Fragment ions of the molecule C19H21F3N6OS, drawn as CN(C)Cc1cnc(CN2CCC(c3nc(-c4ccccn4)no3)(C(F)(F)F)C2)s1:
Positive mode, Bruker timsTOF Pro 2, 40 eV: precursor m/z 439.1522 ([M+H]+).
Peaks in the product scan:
100.0220(25)
105.0448(14)
112.0220(100)
137.0216(14)
155.0640(80)
227.0457(18)
247.0511(51)
394.0951(20)
Ion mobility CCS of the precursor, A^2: 187.8
